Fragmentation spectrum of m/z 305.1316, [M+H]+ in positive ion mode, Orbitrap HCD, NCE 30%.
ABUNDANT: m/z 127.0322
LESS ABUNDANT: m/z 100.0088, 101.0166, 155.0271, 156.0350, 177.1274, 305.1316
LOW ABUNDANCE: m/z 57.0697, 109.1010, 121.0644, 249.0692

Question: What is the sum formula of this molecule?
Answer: C16H20N2O2S
Question: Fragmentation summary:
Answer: 177.1274 C12H17O+; 156.0350 C6H8N2OS+; 155.0271 C6H7N2OS+; 127.0322 C5H7N2S+; 101.0166 C3H5N2S+; 100.0088 C3H4N2S+
Question: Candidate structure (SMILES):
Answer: CC(Oc1ccc(C(C)(C)C)cc1)C(=O)Nc1nccs1
